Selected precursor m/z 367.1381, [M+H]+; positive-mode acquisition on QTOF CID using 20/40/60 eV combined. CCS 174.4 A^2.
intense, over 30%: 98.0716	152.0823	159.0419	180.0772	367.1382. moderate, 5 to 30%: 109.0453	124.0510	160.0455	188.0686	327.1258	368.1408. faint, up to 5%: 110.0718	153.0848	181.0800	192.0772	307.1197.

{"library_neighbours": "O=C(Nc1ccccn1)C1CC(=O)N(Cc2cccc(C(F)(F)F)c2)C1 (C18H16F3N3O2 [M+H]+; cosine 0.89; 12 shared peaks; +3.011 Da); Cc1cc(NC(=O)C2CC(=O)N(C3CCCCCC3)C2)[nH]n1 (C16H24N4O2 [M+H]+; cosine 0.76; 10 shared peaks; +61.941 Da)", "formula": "C17H17F3N4O2", "groups": "amide, lactam, benzene ring, pyrazole, trifluoromethyl", "smiles": "c1(CN2CC(C(=O)Nc3ccnn3C)CC2=O)cccc(C(F)(F)F)c1"}
